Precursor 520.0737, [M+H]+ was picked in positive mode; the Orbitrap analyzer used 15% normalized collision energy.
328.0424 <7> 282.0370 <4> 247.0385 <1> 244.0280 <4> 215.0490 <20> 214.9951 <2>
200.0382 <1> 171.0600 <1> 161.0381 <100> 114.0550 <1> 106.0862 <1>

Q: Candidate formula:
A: C16H21N7O7S3
Q: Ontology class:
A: Beta lactams
Q: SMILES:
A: OC(=O)C1=C(CSc2nnnn2C)CSC2N1C(=O)C2(NC(=O)CSCC(N)C(=O)O)OC
Q: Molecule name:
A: Cefminox
